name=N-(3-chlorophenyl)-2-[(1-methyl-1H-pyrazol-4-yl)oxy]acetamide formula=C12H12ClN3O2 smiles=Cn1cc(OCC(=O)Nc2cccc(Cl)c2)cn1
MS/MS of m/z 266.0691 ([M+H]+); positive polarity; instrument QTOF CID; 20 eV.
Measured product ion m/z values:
84.0448	5,
91.0540	3,
97.0397	13 = C4H5N2O+,
99.0557	17 = C4H7N2O+,
111.0557	48 = C5H7N2O+,
126.0231	7,
128.0249	4,
139.0507	9 = C6H7N2O2+,
140.0267	11 = C7H7ClN+,
168.0219	10 = C8H7ClNO+,
169.0294	9,
211.0641	4,
266.0699	100 = C12H13ClN3O2+
CCS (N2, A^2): 167.4
